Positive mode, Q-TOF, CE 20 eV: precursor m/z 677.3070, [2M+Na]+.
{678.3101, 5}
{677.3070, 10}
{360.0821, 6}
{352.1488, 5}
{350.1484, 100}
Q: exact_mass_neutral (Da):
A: 327.1583
Q: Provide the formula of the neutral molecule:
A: C18H21N3O3
Q: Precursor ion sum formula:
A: C36H42N6NaO6+
Q: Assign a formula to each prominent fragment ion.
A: 350.1484 C18H21N3NaO3+
Q: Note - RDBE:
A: 10
